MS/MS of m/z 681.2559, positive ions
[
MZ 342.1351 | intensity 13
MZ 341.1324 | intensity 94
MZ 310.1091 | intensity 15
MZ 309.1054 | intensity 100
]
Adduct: [2M+H]+
Formula: C19H20N2O2S
Smiles: COCc1ccc(SCc2nnc(Cc3ccccc3C)o2)cc1
Instrument: Bruker timsTOF Pro 2
Collision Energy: 20 eV
Ccs: 238.5
